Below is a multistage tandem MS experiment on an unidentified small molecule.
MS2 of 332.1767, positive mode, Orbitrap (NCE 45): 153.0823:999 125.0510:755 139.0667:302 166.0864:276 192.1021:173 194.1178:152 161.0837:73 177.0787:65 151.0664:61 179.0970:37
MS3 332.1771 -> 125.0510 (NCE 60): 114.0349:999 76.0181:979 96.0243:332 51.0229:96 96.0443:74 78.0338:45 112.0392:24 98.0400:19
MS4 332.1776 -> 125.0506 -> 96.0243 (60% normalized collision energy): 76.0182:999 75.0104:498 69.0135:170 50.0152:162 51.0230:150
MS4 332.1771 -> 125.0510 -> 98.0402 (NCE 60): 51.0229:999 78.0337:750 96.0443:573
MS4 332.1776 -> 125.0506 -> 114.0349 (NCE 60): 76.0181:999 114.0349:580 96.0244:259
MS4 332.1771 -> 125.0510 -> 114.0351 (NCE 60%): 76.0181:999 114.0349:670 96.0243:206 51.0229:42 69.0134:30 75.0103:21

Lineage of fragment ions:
C18H23FN3O2+ -(C12H17NO2)-> C6H6FN2+ -(CH3N)-> C5H3FN+
C18H23FN3O2+ -(C12H17NO2)-> C6H6FN2+ -(CHN)-> C5H5FN+
- What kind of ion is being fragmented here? [M+H]+
- What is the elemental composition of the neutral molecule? C18H22FN3O2
- Proposed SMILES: COc1cc(OC)cc(N2CCCN(c3cccc(F)n3)CC2)c1
